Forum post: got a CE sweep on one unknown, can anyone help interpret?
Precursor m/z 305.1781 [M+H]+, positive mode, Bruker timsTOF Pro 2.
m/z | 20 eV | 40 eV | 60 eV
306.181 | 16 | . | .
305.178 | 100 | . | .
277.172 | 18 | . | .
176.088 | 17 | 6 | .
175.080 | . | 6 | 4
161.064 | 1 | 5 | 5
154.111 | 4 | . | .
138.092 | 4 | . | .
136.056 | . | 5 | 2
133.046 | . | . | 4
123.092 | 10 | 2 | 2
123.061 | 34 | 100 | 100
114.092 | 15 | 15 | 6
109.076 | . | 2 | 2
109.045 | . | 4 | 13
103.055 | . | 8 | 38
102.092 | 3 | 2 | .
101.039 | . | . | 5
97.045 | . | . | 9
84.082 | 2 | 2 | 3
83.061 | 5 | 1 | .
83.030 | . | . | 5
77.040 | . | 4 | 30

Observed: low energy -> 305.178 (C16H22FN4O+) base peak; high energy -> 123.061 (C8H8F+) base peak.
1. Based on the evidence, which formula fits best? C16H21FN4O
2. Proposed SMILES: n1nn(Cc2ccc(F)cc2C)cc1CN1CCCC1CO
